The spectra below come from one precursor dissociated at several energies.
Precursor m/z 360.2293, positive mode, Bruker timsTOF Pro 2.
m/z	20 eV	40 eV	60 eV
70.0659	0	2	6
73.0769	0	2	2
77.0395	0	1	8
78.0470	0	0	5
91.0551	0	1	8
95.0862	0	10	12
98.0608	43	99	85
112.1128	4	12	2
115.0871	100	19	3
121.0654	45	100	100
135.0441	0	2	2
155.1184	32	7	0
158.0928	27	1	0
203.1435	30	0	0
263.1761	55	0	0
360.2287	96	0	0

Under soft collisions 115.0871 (C5H11N2O+) leads; under hard collisions 121.0654 (C8H9O+) leads.
Which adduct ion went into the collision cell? [M+H]+. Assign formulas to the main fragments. 263.1761 C15H23N2O2+; 203.1435 C14H19O+; 158.0928 C6H12N3O2+; 155.1184 C8H15N2O+; 121.0654 C8H9O+; 115.0871 C5H11N2O+; 112.1128 C7H14N+; 98.0608 C5H8NO+. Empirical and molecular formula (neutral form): C20H29N3O3. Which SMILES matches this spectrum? C1C(=O)N(C)CC1NC(=O)NCC1(c2ccc(OC)cc2)CCCCC1.
